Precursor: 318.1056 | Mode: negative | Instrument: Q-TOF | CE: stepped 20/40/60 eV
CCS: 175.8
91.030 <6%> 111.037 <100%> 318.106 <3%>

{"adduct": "[M-H]-", "candidate_formulas": "C16H15F2N3O2 (-1.1 ppm), C13H22ClN3O2S (+2.4 ppm), C12H22N3O3PS (+2.9 ppm), C9H20F3N5S2 (+5.2 ppm), C12H11F2N9 (+7.3 ppm); 52 CHNOPSFCl formulas within 10 ppm", "formula": "C16H15F2N3O2", "fragments": "111.037 C5H4FN2-, 91.030 C5H3N2-", "groups": "urea, benzene ring, pyridine, aryl fluoride", "smiles": "Fc1cnccc1NC(=O)NC1CCCOc2cc(F)ccc21"}
